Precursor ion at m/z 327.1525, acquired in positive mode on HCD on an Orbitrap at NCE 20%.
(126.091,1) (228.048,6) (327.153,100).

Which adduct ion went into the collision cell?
[M+H]+
Formulas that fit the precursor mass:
C19H22N2OS (-0.2 ppm), C16H20F2N2O3 (+3.1 ppm), C13H25Cl2FN4 (+3.7 ppm); 19 CHNOPSFCl formulas within 5 ppm
What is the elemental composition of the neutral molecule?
C19H22N2OS
Product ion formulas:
228.048 C13H10NOS+
Please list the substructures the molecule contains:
amide; benzene ring; thiazole
Translate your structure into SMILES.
O=C(c1ccc(-c2csc(C3CC3)n2)cc1)N1CCCCCC1
Annotated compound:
1-[4-(2-CYCLOPROPYL-1,3-THIAZOL-4-YL)BENZOYL]AZEPANE
